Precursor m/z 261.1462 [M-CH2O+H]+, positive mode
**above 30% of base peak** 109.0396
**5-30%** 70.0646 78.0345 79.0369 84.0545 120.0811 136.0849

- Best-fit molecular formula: C13H18N6O2
- Assign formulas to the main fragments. 109.0396 C5H5N2O+; 84.0545 C3H6N3+; 78.0345 C5H4N+; 70.0646 C4H8N+
- Compute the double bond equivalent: 8
- Give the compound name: 5-[(2S,4R)-4-methoxy-1-(5-methyl-1H-pyrazole-4-carbonyl)pyrrolidin-2-yl]-3-methyl-1H-1,2,4-triazole
- Which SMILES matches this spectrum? COC1CC(c2nc(C)n[nH]2)N(C(=O)c2cn[nH]c2C)C1
- Instrument: Bruker timsTOF Pro 2
- Which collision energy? 40 eV
- CCS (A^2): 160.0
